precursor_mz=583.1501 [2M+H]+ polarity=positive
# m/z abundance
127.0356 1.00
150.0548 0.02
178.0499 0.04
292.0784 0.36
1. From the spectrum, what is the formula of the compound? C15H11F2NO3
2. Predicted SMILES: O=C1COc2cccc(OCc3ccc(F)c(F)c3)c2N1
3. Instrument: Bruker timsTOF Pro 2
4. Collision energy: 40 eV
5. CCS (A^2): 218.5
